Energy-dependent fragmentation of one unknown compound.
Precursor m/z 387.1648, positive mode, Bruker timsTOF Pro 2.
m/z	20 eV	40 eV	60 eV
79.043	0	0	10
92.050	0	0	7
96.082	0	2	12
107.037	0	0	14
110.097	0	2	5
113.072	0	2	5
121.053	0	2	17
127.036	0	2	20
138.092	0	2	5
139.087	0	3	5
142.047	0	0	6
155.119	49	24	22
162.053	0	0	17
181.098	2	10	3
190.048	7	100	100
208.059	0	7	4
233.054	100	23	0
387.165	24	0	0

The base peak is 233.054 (C9H8F3N2O2+) when the collision energy is low and 190.048 (C8H7F3NO+) when it is high.
ADDUCT	[M+H]+
FORMULA	C17H21F3N4O3
NAME	3-oxo-N-{[6-(2,2,2-trifluoroethoxy)pyridin-2-yl]methyl}-2,8-diazaspiro[4.5]decane-8-carboxamide
SMILES	O=C1CC2(CCN(C(=O)NCc3cccc(OCC(F)(F)F)n3)CC2)CN1
